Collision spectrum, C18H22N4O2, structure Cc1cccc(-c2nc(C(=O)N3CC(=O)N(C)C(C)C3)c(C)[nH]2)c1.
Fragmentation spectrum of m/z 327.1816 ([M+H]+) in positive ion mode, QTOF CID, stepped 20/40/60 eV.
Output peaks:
91.0540	3
103.0541	3
117.0699	4
118.0655	6
130.0654	6
144.0809	22
158.0602	11
171.0920	3
199.0869	100
283.1912	2
327.1818	29
